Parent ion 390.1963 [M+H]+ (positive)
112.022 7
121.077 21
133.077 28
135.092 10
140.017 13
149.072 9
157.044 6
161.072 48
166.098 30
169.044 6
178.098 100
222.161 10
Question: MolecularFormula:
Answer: C19H27N5O2S
Question: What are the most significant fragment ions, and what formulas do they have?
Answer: 222.161 C12H20N3O+; 178.098 C9H12N3O+; 166.098 C8H12N3O+; 161.072 C9H9N2O+; 140.017 C6H6NOS+; 135.092 C8H11N2+; 133.077 C8H9N2+; 121.077 C7H9N2+
Question: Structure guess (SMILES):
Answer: O=C1CC(CNC(=O)c2cnc(CC)s2)C(c2cnn(C)c2)N1C(C)(C)C
Question: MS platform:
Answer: Bruker timsTOF Pro 2
Question: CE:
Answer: 40 eV
Question: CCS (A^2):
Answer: 197.0
